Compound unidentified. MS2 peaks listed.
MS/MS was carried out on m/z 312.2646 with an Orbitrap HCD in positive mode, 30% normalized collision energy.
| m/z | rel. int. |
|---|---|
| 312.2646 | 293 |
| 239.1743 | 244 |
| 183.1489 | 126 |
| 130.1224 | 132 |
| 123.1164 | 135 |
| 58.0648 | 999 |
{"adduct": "[M+H]+", "neutral_mass": "311.2573", "precursor_ion": "C17H34N3O2+", "fragments": "239.1743 C13H23N2O2+; 123.1164 C9H15+; 58.0648 C3H8N+", "formula": "C17H33N3O2", "rdbe": "3", "groups": "secondary amine; urea; piperidine; morpholine", "smiles": "CC1CN(C(=O)NC2CC(C)(C)NC(C)(C)C2)CC(C)(C)O1"}
